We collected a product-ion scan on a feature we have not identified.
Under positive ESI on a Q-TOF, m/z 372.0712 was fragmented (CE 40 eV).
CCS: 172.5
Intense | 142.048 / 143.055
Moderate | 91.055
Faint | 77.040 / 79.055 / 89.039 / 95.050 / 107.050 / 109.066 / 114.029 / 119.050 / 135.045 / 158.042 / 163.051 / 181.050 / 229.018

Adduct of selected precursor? [M+H]+. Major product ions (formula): 142.048 C7H6F2N+, 79.055 C6H7+. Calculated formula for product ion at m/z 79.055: C6H7+. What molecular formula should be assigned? C16H15F2NO5S. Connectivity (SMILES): COc1ccc(CC(=O)O)cc1S(=O)(=O)N(C)c1ccc(F)c(F)c1.
